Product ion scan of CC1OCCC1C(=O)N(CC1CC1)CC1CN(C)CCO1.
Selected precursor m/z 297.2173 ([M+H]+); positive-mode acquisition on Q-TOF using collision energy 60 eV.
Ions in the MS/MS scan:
# low (below 5%)
71.048
# mid (5-30%)
67.055	80.050	81.058	82.066	83.050	84.081	85.052	86.096	96.082	100.076	102.092	113.061	131.119
# high (above 30% of base peak)
69.034	70.065	72.082	88.076	112.076	114.092
Ion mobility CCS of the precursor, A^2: 167.8
